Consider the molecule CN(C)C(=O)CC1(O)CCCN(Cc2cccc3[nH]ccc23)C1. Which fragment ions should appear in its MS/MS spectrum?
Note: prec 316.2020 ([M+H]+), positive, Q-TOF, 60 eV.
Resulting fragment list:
**abundant [over 30%]** 130.066
**less abundant [5 to 30%]** 103.054 / 96.081 / 77.039
**low abundance [up to 5%]** 128.050
